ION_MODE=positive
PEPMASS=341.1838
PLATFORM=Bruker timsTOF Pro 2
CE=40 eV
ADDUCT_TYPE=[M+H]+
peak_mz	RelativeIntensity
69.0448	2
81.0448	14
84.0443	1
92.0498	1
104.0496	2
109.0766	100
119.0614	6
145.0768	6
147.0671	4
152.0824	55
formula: C16H20N8O
smiles: CC(NC(=O)NCCCn1cccn1)c1nnnn1-c1ccccc1
